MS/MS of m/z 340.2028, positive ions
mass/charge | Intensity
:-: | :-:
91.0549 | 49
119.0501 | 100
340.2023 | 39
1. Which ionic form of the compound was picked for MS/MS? [M+H]+
2. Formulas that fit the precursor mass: C17H26FN3O3 (-0.9 ppm), C12H27ClFN7O (+1.6 ppm), C20H25N3O2 (+2.5 ppm), C14H27F2N3O4 (-4.2 ppm), C15H26ClN7 (+5.0 ppm); 29 CHNOPSFCl formulas within 10 ppm
3. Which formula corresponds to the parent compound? C20H25N3O2
4. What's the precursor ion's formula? C20H26N3O2+
5. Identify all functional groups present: amide, benzene ring, pyrrolidine
6. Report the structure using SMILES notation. C(C)(C)c1noc(C23CCCC2CN(C(=O)c2ccccc2C)C3)n1
7. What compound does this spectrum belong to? 5-[(3aS,6aS)-2-(2-methylbenzoyl)-octahydrocyclopenta[c]pyrrol-3a-yl]-3-(propan-2-yl)-1,2,4-oxadiazole
8. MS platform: Bruker timsTOF Pro 2
9. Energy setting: stepped 20/40/60 eV
10. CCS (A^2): 180.6
